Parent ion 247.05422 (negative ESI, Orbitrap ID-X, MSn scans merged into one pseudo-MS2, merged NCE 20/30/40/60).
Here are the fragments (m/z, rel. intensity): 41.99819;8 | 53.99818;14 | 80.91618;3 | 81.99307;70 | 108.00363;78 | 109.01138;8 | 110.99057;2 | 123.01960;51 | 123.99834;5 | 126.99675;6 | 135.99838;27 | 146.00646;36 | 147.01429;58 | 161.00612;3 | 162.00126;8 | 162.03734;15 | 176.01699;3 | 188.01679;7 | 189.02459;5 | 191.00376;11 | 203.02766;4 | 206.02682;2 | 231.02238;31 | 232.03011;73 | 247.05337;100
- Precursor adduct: [M-H]-
- Calc. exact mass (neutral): 248.0619
- What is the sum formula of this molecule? C12H12N2O2S
- What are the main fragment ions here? 232.03011 C11H8N2O2S-, 231.02238 C11H7N2O2S-, 135.99838 C7H4OS-, 123.01960 C5H3N2O2-, 108.00363 C6H4S-
- Which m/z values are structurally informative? 41.99819 = cyanate
- Compound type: Carbonyl compounds
- Structure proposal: [nH]1c(C)c(C(=O)c2ccc(SC)cc2)[nH]c1=O
- Molecule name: Enoximone
